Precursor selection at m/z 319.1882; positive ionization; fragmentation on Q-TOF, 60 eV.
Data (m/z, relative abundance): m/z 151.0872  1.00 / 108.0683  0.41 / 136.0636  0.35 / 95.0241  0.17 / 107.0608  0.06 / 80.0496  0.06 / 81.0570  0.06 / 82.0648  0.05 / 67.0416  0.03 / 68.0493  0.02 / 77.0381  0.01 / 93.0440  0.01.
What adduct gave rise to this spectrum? [M+H]+. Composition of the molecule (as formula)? C15H22N6O2. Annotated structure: CC(C)(C)c1cc(C(=O)N2CCC(O)(Cn3ccnn3)C2)[nH]n1.
